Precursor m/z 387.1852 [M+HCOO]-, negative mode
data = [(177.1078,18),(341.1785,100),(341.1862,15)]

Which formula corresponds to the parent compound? C19H23FN4O. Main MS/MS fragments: 341.1785 C19H22FN4O-, 177.1078 C12H14F-. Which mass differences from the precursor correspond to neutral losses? CH2O2 (formic acid from the adduct) to 341.1785. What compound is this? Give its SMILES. O=C(NCc1nncn1C1CC1)C1(c2cccc(F)c2)CCCCC1. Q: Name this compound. N-[(4-cyclopropyl-4H-1,2,4-triazol-3-yl)methyl]-1-(3-fluorophenyl)cyclohexane-1-carboxamide. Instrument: Bruker timsTOF Pro 2. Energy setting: 20 eV. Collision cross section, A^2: 186.5.
